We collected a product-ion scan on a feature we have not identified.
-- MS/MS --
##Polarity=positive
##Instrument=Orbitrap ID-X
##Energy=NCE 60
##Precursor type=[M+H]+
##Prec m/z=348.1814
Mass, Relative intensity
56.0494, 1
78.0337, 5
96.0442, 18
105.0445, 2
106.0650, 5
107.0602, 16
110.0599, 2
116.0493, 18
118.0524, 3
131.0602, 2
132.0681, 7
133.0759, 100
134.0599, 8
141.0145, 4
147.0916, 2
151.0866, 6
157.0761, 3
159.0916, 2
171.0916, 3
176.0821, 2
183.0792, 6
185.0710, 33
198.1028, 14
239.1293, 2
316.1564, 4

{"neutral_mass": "347.1746", "precursor_ion": "C20H22N5O+", "fragments": "185.0710 C11H9N2O+; 133.0759 C8H9N2+; 116.0493 C8H6N+; 107.0602 C6H7N2+; 96.0442 C5H6NO+", "formula": "C20H21N5O", "rdbe": "13", "groups": "amide; aniline nitrogen; benzene ring; pyridine; pyrazole", "smiles": "c1cccnc1N1CC(N(C)C(=O)c2cc(-c3ccccc3)nn2C)C1"}
